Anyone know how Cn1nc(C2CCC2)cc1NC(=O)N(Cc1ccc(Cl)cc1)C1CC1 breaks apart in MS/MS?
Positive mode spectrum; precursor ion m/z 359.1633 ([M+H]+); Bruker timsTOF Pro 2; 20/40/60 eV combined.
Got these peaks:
125.017/12 = C7H6Cl+
150.067/77
178.099/100
182.074/6 = C10H13ClN+
359.163/26 = C19H24ClN4O+
Ion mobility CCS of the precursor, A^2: 194.9
